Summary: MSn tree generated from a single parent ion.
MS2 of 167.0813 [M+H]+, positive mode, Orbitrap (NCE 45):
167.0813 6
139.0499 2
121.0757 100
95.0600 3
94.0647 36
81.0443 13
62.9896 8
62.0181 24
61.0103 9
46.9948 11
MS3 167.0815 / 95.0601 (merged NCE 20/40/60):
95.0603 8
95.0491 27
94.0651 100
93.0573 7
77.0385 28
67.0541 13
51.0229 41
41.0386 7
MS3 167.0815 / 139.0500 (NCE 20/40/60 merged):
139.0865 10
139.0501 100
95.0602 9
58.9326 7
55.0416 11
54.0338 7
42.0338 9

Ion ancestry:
C8H11N2O2+, minus C3H4O2 gives C5H7N2+
C8H11N2O2+, minus C2H4 gives C6H7N2O2+
Question: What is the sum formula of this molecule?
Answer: C8H10N2O2
Question: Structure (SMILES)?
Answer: [nH]1ncc2c1CCC(C(=O)O)C2
